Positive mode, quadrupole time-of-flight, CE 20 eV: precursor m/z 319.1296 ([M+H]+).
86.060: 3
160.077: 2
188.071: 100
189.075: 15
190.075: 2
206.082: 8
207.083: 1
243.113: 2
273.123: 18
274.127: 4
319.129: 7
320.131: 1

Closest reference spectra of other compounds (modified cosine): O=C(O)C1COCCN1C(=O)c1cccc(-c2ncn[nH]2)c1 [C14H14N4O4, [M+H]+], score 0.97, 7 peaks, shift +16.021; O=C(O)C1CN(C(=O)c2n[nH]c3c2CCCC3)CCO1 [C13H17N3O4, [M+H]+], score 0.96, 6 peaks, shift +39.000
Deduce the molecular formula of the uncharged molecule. C16H18N2O5
Ring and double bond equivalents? 9
Annotation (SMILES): C1COC(C(=O)O)C1NC(=O)c1cccc(N2CCCC2=O)c1
